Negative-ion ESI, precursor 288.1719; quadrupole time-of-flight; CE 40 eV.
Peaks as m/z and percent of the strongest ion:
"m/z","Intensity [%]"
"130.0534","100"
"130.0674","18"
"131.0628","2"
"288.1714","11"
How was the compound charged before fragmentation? [M-H]-. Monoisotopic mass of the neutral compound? 289.1790. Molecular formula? C16H23N3O2. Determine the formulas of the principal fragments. 130.0534 C8H6N2-. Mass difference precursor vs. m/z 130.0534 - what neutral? C8H16NO2. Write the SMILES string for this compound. COCC1CN(Cc2nc3ccccc3[nH]2)CC(C)(C)O1. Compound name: 2-{[6-(methoxymethyl)-2,2-dimethylmorpholin-4-yl]methyl}-1H-1,3-benzodiazole.
